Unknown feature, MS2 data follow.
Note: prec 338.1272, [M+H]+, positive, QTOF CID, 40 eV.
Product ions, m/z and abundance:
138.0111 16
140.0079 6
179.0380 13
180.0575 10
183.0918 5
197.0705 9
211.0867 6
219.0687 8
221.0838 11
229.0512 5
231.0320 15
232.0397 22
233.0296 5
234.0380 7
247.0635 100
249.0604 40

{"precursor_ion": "C16H21ClN3O3+", "fragments": "247.0635 C13H12ClN2O+; 231.0320 C12H8ClN2O+; 229.0512 C13H10ClN2+; 221.0838 C12H14ClN2+; 219.0687 C12H12ClN2+; 211.0867 C13H11N2O+; 197.0705 C12H9N2O+; 179.0380 C9H8ClN2+", "formula": "C16H20ClN3O3", "groups": "amide, alcohol, benzene ring, pyrazole, aryl chloride", "smiles": "CC(C)c1c(C(=O)NC(CO)CO)cnn1-c1ccccc1Cl"}
